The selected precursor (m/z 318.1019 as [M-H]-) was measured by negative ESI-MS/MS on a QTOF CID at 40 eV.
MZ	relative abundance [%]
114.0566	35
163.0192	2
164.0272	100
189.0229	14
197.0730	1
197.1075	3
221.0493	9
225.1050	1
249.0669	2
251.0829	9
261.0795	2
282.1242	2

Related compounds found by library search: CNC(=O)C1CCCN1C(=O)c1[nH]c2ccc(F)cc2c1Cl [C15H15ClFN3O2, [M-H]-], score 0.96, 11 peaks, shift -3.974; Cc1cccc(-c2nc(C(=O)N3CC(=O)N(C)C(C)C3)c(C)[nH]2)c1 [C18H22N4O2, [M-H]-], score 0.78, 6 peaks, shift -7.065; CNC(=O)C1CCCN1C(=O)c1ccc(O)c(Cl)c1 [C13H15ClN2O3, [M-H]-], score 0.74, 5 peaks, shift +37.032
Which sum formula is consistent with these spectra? C16H18ClN3O2
Which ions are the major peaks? 251.0829 C15H11N2O2-; 221.0493 C11H10ClN2O-; 197.1075 C13H13N2-; 189.0229 C10H6ClN2-; 164.0272 C9H7ClN-
Translate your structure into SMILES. CNC(=O)C1CCCN1C(=O)c1[nH]c2ccc(C)cc2c1Cl
